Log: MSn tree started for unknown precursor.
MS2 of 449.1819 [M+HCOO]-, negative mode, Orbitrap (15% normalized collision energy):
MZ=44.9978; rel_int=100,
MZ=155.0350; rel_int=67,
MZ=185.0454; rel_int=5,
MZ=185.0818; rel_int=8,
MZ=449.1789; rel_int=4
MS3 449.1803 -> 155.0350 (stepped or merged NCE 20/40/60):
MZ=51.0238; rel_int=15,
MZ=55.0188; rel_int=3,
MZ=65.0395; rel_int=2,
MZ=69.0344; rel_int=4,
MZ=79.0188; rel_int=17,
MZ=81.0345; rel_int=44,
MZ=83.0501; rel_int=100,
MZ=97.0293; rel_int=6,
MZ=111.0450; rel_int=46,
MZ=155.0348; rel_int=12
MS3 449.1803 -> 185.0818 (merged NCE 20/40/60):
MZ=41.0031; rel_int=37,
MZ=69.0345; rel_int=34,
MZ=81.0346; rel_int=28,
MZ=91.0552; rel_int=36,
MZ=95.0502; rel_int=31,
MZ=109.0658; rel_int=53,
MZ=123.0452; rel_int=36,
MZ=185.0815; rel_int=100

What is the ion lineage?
C23H29O9- -(C16H22O5)-> C7H7O4-
Anyone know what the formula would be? C22H28O7
Into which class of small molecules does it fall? Naphthofurans
In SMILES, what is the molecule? COC(=O)C=CC=CC(=O)OC1C=C2COC(=O)C2(O)C2(C)CCCC(C)(C)C12
